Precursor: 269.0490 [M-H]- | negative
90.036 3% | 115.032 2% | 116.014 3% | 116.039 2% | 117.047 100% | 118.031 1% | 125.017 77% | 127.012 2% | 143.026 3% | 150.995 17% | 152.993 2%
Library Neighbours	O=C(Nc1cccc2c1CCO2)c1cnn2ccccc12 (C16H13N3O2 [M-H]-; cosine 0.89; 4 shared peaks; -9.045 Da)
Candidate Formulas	C15H11ClN2O (+1.1 ppm), C10H11FN4O2S (-8.9 ppm), C8H14O10 (-9.0 ppm), C9H16Cl2N2O3 (+9.2 ppm), C8H5F3N8 (-9.8 ppm); 34 CHNOPSFCl formulas within 10 ppm
Formula	C15H11ClN2O
Fragments	150.995 C8H4ClO-; 143.026 C8H3N2O-; 125.017 C7H6Cl-; 117.047 C7H5N2-
Smiles	N#Cc1ccc(NC(=O)Cc2ccc(Cl)cc2)cc1
Name	2-(4-chlorophenyl)-N-(4-cyanophenyl)acetamide
Instrument	Bruker timsTOF Pro 2
Collision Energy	40 eV
Ccs	164.2
